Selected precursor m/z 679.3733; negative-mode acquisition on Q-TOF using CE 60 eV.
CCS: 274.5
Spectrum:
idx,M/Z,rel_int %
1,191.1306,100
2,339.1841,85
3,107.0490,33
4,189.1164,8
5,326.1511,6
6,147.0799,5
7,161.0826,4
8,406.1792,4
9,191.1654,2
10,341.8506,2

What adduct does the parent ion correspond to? [2M-H]-
Monoisotopic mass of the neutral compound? 340.1899
State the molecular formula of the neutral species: C19H24N4O2
Connectivity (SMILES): Cc1ccccc1OCC(=O)N1CCC(c2n[nH]c(C3CC3)n2)CC1
